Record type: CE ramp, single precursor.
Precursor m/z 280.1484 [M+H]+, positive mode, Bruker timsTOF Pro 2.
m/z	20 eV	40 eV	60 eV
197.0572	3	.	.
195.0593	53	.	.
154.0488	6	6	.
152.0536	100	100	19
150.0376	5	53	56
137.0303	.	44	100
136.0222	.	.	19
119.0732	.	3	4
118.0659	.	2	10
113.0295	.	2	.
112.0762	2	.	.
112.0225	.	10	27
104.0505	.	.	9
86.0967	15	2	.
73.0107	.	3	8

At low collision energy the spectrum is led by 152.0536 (C8H10NS+); at high energy, 137.0303 (C7H7NS+) takes over.
Identify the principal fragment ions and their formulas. 195.0593 C9H11N2OS+, 152.0536 C8H10NS+, 150.0376 C8H8NS+, 137.0303 C7H7NS+, 136.0222 C7H6NS+, 112.0225 C5H6NS+, 86.0967 C5H12N+. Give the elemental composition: C14H21N3OS. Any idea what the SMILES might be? Cc1cnc(C(NC(=O)N(C)C2CCC2)C2CC2)s1.
